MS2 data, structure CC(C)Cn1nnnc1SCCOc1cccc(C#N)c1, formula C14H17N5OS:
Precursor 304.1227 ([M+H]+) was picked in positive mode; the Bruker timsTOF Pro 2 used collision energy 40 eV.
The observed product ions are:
72.9867: 4; 86.0068: 26; 91.0553: 34 <C7H7+>; 102.0351: 34 <C7H4N+>; 103.0553: 10 <C8H7+>; 116.0504: 32 <C8H6N+>; 118.0661: 85 <C8H8N+>; 119.0502: 16 <C8H7O+>; 120.0449: 5 <C7H6NO+>; 122.0068: 27; 128.0506: 18 <C9H6N+>; 129.0241: 73 <C3H5N4S+>; 130.0410: 7; 146.0610: 100 <C9H8NO+>; 150.0017: 16; 178.0327: 4 <C9H8NOS+>
CCS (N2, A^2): 175.2
